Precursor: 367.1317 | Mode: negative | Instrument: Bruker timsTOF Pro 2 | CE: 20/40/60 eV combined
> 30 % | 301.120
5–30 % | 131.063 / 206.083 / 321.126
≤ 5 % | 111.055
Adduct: [M+HCOO]-
Formula: C16H19FN2O4
Smiles: NC(=O)C1CC(F)CN1C(=O)CCc1ccc2c(c1)OCCO2
